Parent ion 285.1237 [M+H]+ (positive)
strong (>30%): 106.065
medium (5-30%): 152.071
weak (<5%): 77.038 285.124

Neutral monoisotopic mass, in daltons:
284.1161
Neutral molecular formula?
C16H16N2O3
Assign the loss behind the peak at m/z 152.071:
C8H7NO
Compound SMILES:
O=C(CNc1ccccc1)Nc1cccc2c1OCCO2
Compound:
N-(2,3-dihydro-1,4-benzodioxin-5-yl)-2-(phenylamino)acetamide
Instrument:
Bruker timsTOF Pro 2
Collision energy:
20 eV
Collision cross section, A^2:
166.9
